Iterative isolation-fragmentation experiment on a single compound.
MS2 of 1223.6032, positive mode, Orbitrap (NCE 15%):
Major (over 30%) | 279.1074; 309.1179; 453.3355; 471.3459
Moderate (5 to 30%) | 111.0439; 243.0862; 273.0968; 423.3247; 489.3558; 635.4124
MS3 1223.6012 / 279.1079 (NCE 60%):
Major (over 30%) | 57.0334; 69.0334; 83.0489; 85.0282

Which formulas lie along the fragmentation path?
C58H95O27+, minus C47H76O19 gives C11H19O8+
{"adduct": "[M+H]+", "formula": "C58H94O27", "np_class": "Terpenoids; Triterpenoids; Oleanane triterpenoids", "smiles": "CC1OC(OC2C(OC(=O)C34CCC(C)(C)CC3C3=CCC5C6(C)CC(O)C(OC7OC(CO)C(O)C(O)C7O)C(C)(CO)C6CCC5(C)C3(C)CC4)OC(CO)C(O)C2O)C(O)C(OC2OCC(O)(CO)C2O)C1OC1OCC(O)C(O)C1O", "name": "Polygalasaponin V"}
